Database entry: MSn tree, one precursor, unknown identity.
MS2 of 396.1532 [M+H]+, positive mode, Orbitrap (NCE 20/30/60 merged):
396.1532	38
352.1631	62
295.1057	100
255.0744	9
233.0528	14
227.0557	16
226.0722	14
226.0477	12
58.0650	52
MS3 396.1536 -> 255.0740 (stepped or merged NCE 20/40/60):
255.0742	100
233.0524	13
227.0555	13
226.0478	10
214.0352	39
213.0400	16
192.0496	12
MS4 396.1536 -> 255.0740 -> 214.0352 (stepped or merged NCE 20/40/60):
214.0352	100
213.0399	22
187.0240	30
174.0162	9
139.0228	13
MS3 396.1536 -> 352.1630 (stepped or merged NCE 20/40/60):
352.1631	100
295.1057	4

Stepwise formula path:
C19H21F3N3O3+ -(C7H11NO2)-> C12H10F3N2O+ -(C3H5)-> C9H5F3N2O+
C19H21F3N3O3+ -(CO2)-> C18H21F3N3O+
Which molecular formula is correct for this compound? C19H20F3N3O3
Which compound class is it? Organoheterocyclic compounds > Quinolines and derivatives > Quinoline carboxylic acids
Which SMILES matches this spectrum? CC1CN(c2c(F)c(F)c3c(=O)c(C(=O)O)cn(C4CC4)c3c2F)CC(C)N1
Record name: Orbifloxacin
